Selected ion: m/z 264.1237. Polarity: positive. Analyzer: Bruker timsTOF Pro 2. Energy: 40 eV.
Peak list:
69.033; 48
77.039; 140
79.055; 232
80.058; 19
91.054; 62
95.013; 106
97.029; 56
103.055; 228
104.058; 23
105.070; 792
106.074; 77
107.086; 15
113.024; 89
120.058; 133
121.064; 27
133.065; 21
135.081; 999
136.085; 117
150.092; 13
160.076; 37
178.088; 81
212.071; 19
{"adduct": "[M+H]+", "precursor_ion": "C14H18NO4+", "fragments": "135.081 C9H11O+; 105.070 C8H9+; 79.055 C6H7+", "formula": "C14H17NO4", "rdbe": "7", "smiles": "N(CCc1ccccc1OC)C(=O)C1(C(=O)O)CC1", "name": "1-{[2-(2-methoxyphenyl)ethyl]carbamoyl}cyclopropane-1-carboxylic acid"}
